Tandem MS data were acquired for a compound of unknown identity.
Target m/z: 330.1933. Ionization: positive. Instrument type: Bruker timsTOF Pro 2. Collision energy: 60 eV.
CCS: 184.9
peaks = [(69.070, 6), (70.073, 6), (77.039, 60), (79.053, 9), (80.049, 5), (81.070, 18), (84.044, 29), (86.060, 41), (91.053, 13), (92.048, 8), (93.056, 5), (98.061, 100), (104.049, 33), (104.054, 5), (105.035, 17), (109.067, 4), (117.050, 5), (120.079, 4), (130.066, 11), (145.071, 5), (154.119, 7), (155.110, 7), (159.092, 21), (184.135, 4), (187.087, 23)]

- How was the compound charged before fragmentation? [M+H]+
- Give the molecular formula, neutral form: C17H23N5O2
- Compound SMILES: CC(C)(O)C1CN(C(=O)CCCn2nnc(-c3ccccc3)n2)C1
- Name: 1-[3-(2-hydroxypropan-2-yl)azetidin-1-yl]-4-(5-phenyl-2H-1,2,3,4-tetrazol-2-yl)butan-1-one
